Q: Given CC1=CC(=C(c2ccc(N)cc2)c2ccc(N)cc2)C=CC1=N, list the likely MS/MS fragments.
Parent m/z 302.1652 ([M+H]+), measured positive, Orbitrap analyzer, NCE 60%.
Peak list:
91.0540 114
106.0649 131
168.0809 79 C12H10N+
182.0965 61 C13H12N+
194.0840 68 C13H10N2+
195.0918 708 C13H11N2+
208.1001 68 C14H12N2+
209.1077 999 C14H13N2+
271.1237 84 C19H15N2+
286.1352 95 C19H16N3+
302.1660 196 C20H20N3+
